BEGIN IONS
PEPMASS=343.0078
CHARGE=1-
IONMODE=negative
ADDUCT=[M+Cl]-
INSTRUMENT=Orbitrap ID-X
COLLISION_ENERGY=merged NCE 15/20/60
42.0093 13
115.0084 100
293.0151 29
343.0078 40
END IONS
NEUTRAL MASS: 308.0375
FORMULA: C8H8N10S2
PRECURSOR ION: C8H8ClN10S2-
FRAGMENTS: 293.0151 C7H5N10S2-, 115.0084 C2H3N4S-
SMILES: Cn1nnnc1Sc1ccc(Sc2nnnn2C)nn1
